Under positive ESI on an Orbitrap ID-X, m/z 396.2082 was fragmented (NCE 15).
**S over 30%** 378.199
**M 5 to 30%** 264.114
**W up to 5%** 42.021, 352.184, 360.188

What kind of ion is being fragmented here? [M+H-H2O]+
Exact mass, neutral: 413.2122
What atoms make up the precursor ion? C21H27BN3O4+
What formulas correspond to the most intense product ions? 378.199 C21H25BN3O3+, 360.188 C21H23BN3O2+, 264.114 C16H14N3O+
Q: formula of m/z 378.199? C21H25BN3O3+
Neutral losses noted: H2O (water) to 378.199; H4O2 (two waters) to 360.188
From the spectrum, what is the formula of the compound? C21H28BN3O5
IHD? 10
What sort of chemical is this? Amino acids, peptides, and analogues
Annotated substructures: amide; alcohol; benzene ring; pyridine
Which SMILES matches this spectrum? CC(C)CC(NC(=O)C(NC(=O)c1cccc(-c2ccccc2)n1)C(C)O)B(O)O
Can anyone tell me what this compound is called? Delanzomib
